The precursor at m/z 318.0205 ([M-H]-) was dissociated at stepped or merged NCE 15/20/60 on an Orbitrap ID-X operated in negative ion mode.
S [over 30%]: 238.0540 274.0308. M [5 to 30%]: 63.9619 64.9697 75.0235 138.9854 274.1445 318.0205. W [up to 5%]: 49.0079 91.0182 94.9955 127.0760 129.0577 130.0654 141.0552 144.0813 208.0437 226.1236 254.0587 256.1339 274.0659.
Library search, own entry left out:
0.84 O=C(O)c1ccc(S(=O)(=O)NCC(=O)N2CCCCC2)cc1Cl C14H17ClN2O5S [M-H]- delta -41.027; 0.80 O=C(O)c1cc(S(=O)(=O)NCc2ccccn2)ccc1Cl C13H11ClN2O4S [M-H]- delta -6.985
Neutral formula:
C12H14ClNO5S
Index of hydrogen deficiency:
6
Which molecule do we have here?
2-chloro-4-{[(3-methyloxetan-3-yl)methyl]sulfamoyl}benzoic acid
Structure, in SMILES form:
CC1(CNS(=O)(=O)c2ccc(C(=O)O)c(Cl)c2)COC1
